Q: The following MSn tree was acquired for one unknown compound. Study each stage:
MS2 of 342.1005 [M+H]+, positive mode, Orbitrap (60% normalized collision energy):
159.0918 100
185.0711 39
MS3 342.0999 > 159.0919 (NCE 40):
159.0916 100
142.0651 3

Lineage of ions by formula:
C18H17ClN3O2+ -(C8H6ClNO2)-> C10H11N2+
formula	C18H16ClN3O2
class	Quinolines and derivatives
smiles	COc1ccc(Cl)cc1NC(=O)Nc1cc(C)nc2ccccc12
